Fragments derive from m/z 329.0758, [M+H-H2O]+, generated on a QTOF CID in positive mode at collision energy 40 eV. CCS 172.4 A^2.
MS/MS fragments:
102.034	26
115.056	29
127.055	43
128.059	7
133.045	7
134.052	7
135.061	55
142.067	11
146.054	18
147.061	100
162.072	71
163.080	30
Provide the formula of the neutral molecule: C17H15FN2O3S
Inferred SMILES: c1cc(S(=O)(=O)N2CC(O)CC2c2ccc(F)cc2)ccc1C#N
Identified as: 4-{[2-(4-fluorophenyl)-4-hydroxypyrrolidin-1-yl]sulfonyl}benzonitrile
